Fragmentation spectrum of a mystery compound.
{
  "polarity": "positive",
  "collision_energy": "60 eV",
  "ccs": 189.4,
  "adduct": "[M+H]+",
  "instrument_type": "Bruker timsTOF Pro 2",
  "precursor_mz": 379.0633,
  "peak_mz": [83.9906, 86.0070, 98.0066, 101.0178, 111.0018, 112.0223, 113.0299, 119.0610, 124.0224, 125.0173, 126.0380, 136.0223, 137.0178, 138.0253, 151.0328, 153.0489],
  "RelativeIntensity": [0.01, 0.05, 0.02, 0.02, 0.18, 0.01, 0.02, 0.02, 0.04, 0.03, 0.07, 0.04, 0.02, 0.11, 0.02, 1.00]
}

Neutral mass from [M+H]+: 379.0633 - 1.0073 = 378.0560 Da.
Of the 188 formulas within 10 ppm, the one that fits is C16H15ClN4O3S (+1.8 ppm, RDBE 11).
Fragment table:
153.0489 C7H9N2S+, loss of C9H7ClN2O3
138.0253 C6H6N2S+, loss of C10H10ClN2O3
126.0380 C6H8NS+, loss of C10H8ClN3O3
111.0018 C4H3N2S+, loss of C12H13ClN2O3
86.0070 C3H4NS+, loss of C13H12ClN3O3
Rough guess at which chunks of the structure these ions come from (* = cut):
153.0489 *C1CCCN1c1nccs1
138.0253 *CCCN(*)c1nccs1
111.0018 *CN(*)c1nccs1
86.0070 *c1nccs1
Formula C16H15ClN4O3S - structure O=C1COc2c(cc(Cl)cc2NC(=O)C2CCCN2c2nccs2)N1.
